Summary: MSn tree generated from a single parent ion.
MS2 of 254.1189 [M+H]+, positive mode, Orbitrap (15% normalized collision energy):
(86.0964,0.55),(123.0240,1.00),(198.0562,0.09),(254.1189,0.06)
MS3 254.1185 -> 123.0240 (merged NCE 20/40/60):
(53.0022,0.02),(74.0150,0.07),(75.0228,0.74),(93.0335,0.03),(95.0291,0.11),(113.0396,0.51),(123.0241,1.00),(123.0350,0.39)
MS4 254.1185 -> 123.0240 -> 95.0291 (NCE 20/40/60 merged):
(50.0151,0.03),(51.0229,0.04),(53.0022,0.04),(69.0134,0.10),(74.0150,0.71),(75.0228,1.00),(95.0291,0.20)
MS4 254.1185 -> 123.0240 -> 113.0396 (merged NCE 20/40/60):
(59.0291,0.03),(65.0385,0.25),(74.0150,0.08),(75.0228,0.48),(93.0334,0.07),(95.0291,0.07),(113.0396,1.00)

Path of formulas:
C13H17FNO3+ -(C6H13NO2)-> C7H4FO+ -(CO)-> C6H4F+
Q: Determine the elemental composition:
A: C13H16FNO3
Q: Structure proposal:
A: CCC(C)N(CC(=O)O)C(=O)c1ccc(F)cc1
